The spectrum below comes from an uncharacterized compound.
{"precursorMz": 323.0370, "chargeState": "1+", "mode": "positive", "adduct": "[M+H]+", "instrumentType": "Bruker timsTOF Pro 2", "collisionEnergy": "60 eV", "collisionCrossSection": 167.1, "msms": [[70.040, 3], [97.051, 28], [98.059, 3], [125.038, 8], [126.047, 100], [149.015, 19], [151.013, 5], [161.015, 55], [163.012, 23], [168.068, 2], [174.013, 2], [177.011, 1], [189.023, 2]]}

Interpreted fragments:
161.015 C10H6Cl+, 126.047 C10H6+, 97.051 C3H5N4+
Which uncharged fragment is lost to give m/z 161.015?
C3H6N4O2S
MolecularFormula:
C13H11ClN4O2S
Determine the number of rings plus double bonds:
10
Contained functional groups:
aniline nitrogen, sulfonamide, benzene ring, aryl chloride
Structure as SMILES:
Cn1ncnc1NS(=O)(=O)c1ccc(Cl)c2ccccc12
